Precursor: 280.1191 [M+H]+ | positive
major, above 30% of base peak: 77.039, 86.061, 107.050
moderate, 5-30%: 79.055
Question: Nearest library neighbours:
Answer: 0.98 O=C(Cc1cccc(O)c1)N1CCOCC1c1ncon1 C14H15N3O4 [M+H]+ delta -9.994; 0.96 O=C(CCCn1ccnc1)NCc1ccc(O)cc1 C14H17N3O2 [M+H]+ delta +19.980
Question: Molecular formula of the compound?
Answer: C14H17NO5
Question: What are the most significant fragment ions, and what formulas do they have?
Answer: 107.050 C7H7O+, 86.061 C4H8NO+, 79.055 C6H7+, 77.039 C6H5+
Question: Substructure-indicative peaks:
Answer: 107.050 = hydroxybenzyl; 77.039 = phenyl
Question: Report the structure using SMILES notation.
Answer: O=C(O)CC1COCCN1C(=O)Cc1ccc(O)cc1
Question: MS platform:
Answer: Bruker timsTOF Pro 2
Question: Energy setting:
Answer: 60 eV
